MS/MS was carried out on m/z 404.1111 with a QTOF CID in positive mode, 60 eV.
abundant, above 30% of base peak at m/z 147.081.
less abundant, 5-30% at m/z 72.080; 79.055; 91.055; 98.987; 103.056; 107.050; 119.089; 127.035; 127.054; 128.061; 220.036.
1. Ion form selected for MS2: [M+Na]+
2. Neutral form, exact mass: 381.1210
3. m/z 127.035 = C7H5F2+
4. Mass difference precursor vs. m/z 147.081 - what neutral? C9H10F2NNaO2S
5. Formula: C19H21F2NO3S
6. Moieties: sulfonamide, benzene ring, aryl fluoride
7. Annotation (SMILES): CCN(Cc1c(F)cccc1F)S(=O)(=O)CCc1ccc2c(c1)CCO2
